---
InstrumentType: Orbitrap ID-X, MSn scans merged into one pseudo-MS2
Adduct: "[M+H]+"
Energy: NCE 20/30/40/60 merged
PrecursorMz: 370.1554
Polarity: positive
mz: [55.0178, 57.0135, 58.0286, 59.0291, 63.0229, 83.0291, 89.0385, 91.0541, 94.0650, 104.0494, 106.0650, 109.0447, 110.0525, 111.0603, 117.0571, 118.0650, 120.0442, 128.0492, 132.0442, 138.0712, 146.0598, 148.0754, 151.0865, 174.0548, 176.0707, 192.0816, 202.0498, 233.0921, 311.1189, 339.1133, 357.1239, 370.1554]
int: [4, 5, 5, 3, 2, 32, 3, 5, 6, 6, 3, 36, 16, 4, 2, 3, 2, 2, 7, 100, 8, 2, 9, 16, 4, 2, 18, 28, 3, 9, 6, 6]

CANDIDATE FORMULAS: C15H21ClFN7O (+0.3 ppm), C14H21FN7O2P (+0.8 ppm), C20H20FN3O3 (-2.0 ppm), C13H25F5NO3P (-3.0 ppm); 40 CHNOPSFCl formulas within 5 ppm
FORMULA: C20H20FN3O3
FRAGMENTS: 339.1133 C19H16FN2O3+, 233.0921 C12H13N2O3+, 202.0498 C11H8NO3+, 174.0548 C10H8NO2+, 151.0865 C8H11N2O+, 138.0712 C8H9FN+, 110.0525 C7H7F+, 109.0447 C7H6F+
DIAGNOSTIC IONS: 109.0447 = fluorobenzyl
SMILES: CNC(=O)c1cccc(NC(=O)C2CC(=O)N(c3ccc(F)c(C)c3)C2)c1
